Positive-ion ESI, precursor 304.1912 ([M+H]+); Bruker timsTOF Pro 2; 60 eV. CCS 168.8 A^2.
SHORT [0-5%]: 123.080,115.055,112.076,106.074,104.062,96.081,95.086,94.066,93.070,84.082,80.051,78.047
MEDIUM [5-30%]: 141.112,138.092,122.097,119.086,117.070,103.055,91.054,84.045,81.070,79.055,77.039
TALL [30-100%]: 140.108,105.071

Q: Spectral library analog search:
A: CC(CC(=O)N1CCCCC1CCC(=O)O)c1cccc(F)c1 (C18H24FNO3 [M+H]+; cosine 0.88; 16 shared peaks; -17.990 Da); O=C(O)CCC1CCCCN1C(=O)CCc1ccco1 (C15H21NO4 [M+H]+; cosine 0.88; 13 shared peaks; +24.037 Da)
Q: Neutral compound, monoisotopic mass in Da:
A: 303.1834
Q: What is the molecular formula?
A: C18H25NO3
Q: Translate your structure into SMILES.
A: Cc1ccc(CCC(=O)N2CCCCC2CCC(=O)O)cc1
